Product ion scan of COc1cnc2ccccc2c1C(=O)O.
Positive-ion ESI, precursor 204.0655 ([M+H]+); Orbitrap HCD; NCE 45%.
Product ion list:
  m/z (Th)     I(rel)
  117.0571         44
  128.0493        100
  144.0443          9
  145.0521         30
  160.0755          4
  161.0471          3
  204.0655          6
